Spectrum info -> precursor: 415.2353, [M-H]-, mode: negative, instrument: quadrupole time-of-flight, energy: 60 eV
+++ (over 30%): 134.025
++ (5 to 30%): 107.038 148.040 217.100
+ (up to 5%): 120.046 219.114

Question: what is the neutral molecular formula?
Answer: C22H32N4O4
Question: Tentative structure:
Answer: CC(C)NC(=O)N1CCCC(C(=O)Nc2cccc(OCC(=O)N3CCCC3)c2)C1
